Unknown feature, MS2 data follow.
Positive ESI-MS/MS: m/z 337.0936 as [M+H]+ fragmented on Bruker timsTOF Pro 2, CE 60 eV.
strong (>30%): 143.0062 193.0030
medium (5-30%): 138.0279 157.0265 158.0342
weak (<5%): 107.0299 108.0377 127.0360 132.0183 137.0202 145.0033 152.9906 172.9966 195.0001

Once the [M+H]+ adduct is accounted for, M = 337.0936 - 1.0073 = 336.0863 Da.
93 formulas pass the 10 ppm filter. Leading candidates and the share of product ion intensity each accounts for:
C14H16ClF3N2O2 +3.2 ppm, 98%
C15H17N2O5P -3.5 ppm, 98%
C11H13N8O3P +4.5 ppm, 99%
Tie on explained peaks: C14H16ClF3N2O2 vs C11H13N8O3P. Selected C14H16ClF3N2O2 at +3.2 ppm, RDBE 6.
So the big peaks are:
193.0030 C8H5ClF3+, loss of C6H12N2O2
172.9966 C8H4ClF2+, loss of C6H13FN2O2
158.0342 C8H5F3+, loss of C6H12ClN2O2
157.0265 C8H4F3+, loss of C6H13ClN2O2
138.0279 C8H4F2+, loss of C6H13ClFN2O2
137.0202 C8H3F2+, loss of C6H14ClFN2O2
Bond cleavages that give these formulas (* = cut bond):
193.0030 *Cc1cc(Cl)cc(C(F)(F)F)c1
158.0342 *Cc1cc(*)cc(C(F)(F)F)c1
157.0265 *Cc1cc(*)cc(C(F)(F)F)c1
Record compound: (6R)-4-{[3-chloro-5-(trifluoromethyl)phenyl]methyl}-6-methylmorpholine-2-carboxamide [C14H16ClF3N2O2] CC1CN(Cc2cc(Cl)cc(C(F)(F)F)c2)CC(C(N)=O)O1
